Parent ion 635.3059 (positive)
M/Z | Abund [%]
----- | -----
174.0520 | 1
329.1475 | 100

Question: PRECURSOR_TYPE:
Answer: [2M+Na]+
Question: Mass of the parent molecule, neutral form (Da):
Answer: 306.1580
Question: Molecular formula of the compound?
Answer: C16H22N2O4
Question: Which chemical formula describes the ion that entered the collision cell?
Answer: C32H44N4NaO8+
Question: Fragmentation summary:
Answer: 329.1475 C16H22N2NaO4+
Question: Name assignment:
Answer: 3-[(4-ethylpyridin-2-yl)formamido]-2-(oxan-4-yl)propanoic acid
Question: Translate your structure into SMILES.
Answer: CCc1ccnc(C(=O)NCC(C(=O)O)C2CCOCC2)c1
Question: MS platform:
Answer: Bruker timsTOF Pro 2
Question: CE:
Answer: stepped 20/40/60 eV
Question: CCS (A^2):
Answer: 254.2
